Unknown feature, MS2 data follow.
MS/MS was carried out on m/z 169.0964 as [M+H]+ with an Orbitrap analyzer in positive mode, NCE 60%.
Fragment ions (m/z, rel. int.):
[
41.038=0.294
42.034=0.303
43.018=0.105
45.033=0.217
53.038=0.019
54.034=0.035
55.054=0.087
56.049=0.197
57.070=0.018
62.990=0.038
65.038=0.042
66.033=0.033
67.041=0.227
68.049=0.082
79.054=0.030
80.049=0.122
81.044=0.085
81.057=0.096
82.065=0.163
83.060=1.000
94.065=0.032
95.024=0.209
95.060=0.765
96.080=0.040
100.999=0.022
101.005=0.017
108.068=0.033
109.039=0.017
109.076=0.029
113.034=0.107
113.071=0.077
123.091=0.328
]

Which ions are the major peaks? 123.091 C7H11N2+; 95.060 C5H7N2+; 83.060 C4H7N2+
What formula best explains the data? C8H12N2O2
How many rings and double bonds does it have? 4
Key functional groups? carboxylic acid, pyrazole
Compound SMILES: c1cnn(C(CC)C(=O)O)c1C
